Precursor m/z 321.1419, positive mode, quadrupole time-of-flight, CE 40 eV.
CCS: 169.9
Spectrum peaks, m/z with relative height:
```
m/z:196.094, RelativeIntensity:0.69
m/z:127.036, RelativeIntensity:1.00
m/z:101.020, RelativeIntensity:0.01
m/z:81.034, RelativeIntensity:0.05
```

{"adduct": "[M+H]+", "formula": "C17H18F2N2O2", "groups": "amide, tertiary amine, benzene ring, pyrrolidine, furan, aryl fluoride", "smiles": "C1CCC(C(=O)NCc2ccco2)N1Cc1cccc(F)c1F"}
